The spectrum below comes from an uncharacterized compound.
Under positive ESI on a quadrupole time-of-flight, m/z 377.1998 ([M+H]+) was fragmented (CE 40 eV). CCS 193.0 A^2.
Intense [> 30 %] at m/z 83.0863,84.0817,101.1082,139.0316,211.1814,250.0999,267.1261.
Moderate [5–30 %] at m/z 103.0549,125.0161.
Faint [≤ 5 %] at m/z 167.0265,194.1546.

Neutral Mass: 376.1918
Precursor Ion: C21H30ClN2O2+
Formula: C21H29ClN2O2
Smiles: O=C(NC1CCN(C(=O)CCc2ccccc2Cl)CC1)C1CCCCC1
